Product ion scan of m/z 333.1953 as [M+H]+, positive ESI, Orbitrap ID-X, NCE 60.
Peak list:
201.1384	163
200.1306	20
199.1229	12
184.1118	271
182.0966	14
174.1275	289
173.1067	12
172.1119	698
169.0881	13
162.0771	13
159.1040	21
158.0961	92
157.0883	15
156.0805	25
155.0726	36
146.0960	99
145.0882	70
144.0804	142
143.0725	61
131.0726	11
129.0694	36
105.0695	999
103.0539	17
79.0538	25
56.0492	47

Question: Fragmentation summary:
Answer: 174.1275 C12H16N+; 172.1119 C12H14N+; 105.0695 C8H9+
Question: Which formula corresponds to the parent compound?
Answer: C22H24N2O
Question: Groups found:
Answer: amide, benzene ring, indole
Question: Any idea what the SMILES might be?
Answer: N1(C(=O)Cc2ccccc2C)CCc2cn(CC)c3cccc(c23)C1
Question: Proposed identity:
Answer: 1-(1-ETHYL-1,3,4,6-TETRAHYDRO-5H-AZEPINO[5,4,3-CD]INDOL-5-YL)-2-(2-METHYLPHENYL)-1-ETHANONE
